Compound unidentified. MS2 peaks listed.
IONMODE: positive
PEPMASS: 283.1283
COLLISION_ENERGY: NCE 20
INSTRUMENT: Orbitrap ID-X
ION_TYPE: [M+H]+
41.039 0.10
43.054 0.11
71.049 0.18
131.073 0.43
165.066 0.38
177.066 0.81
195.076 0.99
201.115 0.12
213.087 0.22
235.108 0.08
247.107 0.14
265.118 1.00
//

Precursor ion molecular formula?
C13H19N2O5+
m/z 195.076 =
C9H11N2O3+
Q: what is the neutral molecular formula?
C13H18N2O5
Moieties:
amide; alcohol; nitro; benzene ring
Deduced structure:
CC(C)C(=O)NC(CO)C(O)c1ccc([N+](=O)[O-])cc1
Structure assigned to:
Corynecin III
